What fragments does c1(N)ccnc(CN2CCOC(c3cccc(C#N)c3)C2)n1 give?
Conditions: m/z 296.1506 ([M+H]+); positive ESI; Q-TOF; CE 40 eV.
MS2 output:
69.0448 (9) / 81.0445 (10) (C4H5N2+) / 96.0556 (28) (C4H6N3+) / 107.0607 (6) / 108.0557 (11) (C5H6N3+) / 109.0637 (100) / 116.0498 (6) (C8H6N+) / 122.0713 (13) (C6H8N3+) / 123.0667 (10) (C5H7N4+) / 124.0872 (10) (C6H10N3+) / 130.0651 (11) (C9H8N+) / 134.0717 (18) (C7H8N3+) / 135.0685 (9) (C6H7N4+) / 149.0822 (3) (C7H9N4+) / 151.0984 (41) (C7H11N4+) / 155.0610 (5) (C10H7N2+) / 157.0765 (25) (C10H9N2+) / 171.0921 (18) (C11H11N2+) / 201.1026 (15) (C12H13N2O+) / 235.0985 (8) (C14H11N4+)
